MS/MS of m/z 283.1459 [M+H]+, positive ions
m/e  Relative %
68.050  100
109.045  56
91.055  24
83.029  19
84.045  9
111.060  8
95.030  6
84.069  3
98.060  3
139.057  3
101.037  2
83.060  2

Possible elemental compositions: C15H23O3P (+0.5 ppm), C14H19FN2O3 (+2.3 ppm), C9H23ClN6S (-2.6 ppm), C14H22N2O2S (-5.6 ppm), C7H16F2N8O2 (+7.8 ppm); 24 CHNOPSFCl formulas within 10 ppm. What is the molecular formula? C14H19FN2O3. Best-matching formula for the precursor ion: C14H20FN2O3+. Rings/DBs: 6. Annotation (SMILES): COC1CNCC1NC(=O)COc1cc(C)ccc1F. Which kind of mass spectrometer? Bruker timsTOF Pro 2. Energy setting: 60 eV. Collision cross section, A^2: 168.4.
